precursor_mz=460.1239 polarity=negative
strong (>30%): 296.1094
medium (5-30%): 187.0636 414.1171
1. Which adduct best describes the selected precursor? [M+HCOO]-
2. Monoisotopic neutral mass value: 415.1254
3. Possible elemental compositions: C20H16F3N5O2 (+0.2 ppm), C22H22FNO4S (+0.8 ppm), C18H21F3N3O3P (-3.8 ppm), C14H19ClFN9O3 (-6.4 ppm); 171 CHNOPSFCl formulas within 10 ppm
4. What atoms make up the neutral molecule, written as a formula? C22H22FNO4S
5. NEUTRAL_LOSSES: CH2O2 (formic acid from the adduct) to 414.1171
6. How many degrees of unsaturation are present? 12
7. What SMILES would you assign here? Cc1ccc2c(CC(=O)N(Cc3ccc(F)cc3)C3CCS(=O)(=O)C3)coc2c1
8. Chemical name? N-(1,1-dioxo-1lambda6-thiolan-3-yl)-N-[(4-fluorophenyl)methyl]-2-(6-methyl-1-benzofuran-3-yl)acetamide
9. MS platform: Bruker timsTOF Pro 2
10. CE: 20/40/60 eV combined
11. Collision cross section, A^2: 201.8
